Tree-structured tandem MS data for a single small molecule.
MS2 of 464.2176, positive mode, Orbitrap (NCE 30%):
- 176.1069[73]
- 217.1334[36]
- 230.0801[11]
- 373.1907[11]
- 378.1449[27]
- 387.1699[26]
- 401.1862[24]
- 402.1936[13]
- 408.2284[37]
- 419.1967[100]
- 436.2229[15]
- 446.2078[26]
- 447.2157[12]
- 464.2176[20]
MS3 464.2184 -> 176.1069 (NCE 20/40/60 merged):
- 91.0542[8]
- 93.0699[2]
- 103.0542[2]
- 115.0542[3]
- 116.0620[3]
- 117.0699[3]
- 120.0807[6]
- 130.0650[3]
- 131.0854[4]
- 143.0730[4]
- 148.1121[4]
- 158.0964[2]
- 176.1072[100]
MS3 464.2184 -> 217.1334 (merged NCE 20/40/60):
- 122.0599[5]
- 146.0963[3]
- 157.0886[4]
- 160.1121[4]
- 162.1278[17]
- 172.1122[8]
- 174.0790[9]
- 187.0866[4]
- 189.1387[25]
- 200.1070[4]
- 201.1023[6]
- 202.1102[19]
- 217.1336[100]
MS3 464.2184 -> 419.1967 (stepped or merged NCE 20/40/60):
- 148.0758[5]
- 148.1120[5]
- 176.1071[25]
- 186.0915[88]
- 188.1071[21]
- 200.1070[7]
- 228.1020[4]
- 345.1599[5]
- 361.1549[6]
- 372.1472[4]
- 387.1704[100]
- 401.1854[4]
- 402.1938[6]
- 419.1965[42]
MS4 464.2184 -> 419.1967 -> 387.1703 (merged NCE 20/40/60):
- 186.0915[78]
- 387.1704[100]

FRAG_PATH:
C26H30N3O5+ -(C15H16N2O4)-> C11H14NO+
C26H30N3O5+ -(C13H13NO4)-> C13H17N2O+
C26H30N3O5+ -(CH3NO)-> C25H27N2O4+ -(CH4O)-> C24H23N2O3+
Q: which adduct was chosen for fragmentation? [M+H]+
Candidate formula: C26H29N3O5
Predicted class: 1-benzopyrans
Annotated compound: (-)-Notoamide U
Canonical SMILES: CC1(C)C=Cc2c(ccc3c2[N+]([O-])=C2C3(O)CC34NC(=O)C5(CCCN5C3=O)CC4C2(C)C)O1
